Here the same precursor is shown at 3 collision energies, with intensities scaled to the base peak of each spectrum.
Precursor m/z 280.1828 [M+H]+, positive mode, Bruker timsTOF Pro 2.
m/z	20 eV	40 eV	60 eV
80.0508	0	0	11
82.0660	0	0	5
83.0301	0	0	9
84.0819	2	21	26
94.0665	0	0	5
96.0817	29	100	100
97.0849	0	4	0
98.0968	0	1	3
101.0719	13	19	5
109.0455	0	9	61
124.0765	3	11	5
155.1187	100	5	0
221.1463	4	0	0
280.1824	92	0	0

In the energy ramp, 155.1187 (C8H15N2O+) starts as the base peak and 96.0817 (C6H10N+) ends as it.
Question: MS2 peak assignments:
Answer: 155.1187 C8H15N2O+; 124.0765 C7H10NO+; 109.0455 C7H6F+; 101.0719 C4H9N2O+; 96.0817 C6H10N+; 84.0819 C5H10N+
Question: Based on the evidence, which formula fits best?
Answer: C15H22FN3O
Question: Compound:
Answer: 2-(4-{[(2-fluorophenyl)methyl]amino}piperidin-1-yl)-N-methylacetamide
Question: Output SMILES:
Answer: CNC(=O)CN1CCC(NCc2ccccc2F)CC1
